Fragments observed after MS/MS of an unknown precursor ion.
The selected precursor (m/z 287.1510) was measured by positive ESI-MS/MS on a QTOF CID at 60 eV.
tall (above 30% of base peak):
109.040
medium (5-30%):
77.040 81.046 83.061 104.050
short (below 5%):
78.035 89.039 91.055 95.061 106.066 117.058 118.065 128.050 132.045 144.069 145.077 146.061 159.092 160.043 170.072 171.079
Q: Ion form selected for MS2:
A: [M+H]+
Q: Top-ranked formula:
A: C15H18N4O2
Q: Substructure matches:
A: amide; benzene ring; imidazole
Q: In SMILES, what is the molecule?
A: CCNC(=O)c1ccc(C)c(NC(=O)c2cncn2C)c1
Q: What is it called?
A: N-[5-(ethylcarbamoyl)-2-methylphenyl]-1-methyl-1H-imidazole-5-carboxamide
